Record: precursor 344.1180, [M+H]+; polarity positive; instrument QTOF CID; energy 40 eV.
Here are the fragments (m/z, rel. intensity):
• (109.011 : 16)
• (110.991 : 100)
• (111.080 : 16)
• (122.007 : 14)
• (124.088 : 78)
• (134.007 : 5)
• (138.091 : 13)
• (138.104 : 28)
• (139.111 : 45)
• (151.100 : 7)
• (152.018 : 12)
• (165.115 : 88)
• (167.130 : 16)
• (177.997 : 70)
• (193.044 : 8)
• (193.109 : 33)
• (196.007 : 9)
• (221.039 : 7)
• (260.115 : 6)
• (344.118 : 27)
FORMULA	C16H17N5O2S
SMILES	CC(C)c1nnc2n1CCN(C(=O)c1cc(-c3cccs3)on1)C2
